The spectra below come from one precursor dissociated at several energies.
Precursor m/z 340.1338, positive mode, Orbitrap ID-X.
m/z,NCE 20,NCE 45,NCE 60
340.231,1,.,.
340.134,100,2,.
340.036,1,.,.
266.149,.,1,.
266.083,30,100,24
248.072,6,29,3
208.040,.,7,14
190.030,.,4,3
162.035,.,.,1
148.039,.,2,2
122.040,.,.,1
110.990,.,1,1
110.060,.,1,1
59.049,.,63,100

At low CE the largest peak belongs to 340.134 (C20H19FNO3+); by high CE, 59.049 (C3H7O+) is largest.
{"adduct": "[M+H]+", "fragments": "248.072 C13H11FNO3+, 59.049 C3H7O+", "formula": "C20H18FNO3", "smiles": "COCCn1cc(C(=O)c2ccc(C)cc2)c(=O)c2cc(F)ccc21"}
